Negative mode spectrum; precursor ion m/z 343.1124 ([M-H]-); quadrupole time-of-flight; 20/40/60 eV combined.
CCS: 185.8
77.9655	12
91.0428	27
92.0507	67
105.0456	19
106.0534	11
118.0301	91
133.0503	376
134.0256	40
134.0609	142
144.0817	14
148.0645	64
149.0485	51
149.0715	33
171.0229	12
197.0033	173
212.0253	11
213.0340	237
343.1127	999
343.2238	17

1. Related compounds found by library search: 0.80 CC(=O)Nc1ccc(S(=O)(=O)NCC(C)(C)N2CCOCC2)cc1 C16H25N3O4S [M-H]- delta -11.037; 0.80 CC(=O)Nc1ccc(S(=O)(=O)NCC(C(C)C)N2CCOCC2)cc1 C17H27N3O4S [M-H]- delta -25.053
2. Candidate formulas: C18H20N2O3S (+0.6 ppm), C10H16N8O6 (+1.2 ppm), C11H26ClN4O2PS (-1.7 ppm), C12H23Cl2FN4O2 (+4.3 ppm), C15H21ClF4O2 (+8.9 ppm); 79 CHNOPSFCl formulas within 10 ppm
3. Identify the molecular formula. C18H20N2O3S
4. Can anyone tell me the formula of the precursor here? C18H19N2O3S-
5. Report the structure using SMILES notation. CC(=O)Nc1ccc(S(=O)(=O)NC2CCc3cc(C)ccc32)cc1
